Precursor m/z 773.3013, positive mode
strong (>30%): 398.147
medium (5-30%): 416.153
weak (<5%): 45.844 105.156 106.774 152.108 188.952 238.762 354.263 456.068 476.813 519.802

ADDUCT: [2M+Na]+
FORMULA: C20H20F3N3O
INSTRUMENT: Bruker timsTOF Pro 2
COLLISION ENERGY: 40 eV
CCS: 254.5
